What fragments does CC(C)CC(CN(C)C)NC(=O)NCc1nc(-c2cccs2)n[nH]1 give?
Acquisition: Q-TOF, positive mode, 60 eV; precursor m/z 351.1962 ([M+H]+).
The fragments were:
strong (> 30 %)	110.0063, 164.0284 [C7H6N3S+], 128.1440 [C8H18N+]
medium (5–30 %)	72.0810 [C4H10N+], 83.0859 [C6H11+], 109.0110, 136.0217
weak (≤ 5 %)	71.0731 [C4H9N+]
Ion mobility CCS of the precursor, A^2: 185.3
